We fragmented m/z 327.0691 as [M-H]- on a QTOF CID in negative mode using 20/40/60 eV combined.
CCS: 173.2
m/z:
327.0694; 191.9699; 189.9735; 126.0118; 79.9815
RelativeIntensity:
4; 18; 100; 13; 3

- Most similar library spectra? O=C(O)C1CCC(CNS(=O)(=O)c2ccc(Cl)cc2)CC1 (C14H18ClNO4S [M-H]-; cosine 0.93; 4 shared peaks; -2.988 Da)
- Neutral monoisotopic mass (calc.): 328.0761
- Formula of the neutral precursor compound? C13H17ClN4O2S
- What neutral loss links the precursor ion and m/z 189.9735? C7H11N3
- Functional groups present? sulfonamide; benzene ring; aryl chloride
- Proposed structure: Cc1nnc(C(NS(=O)(=O)c2ccc(Cl)cc2)C(C)C)[nH]1
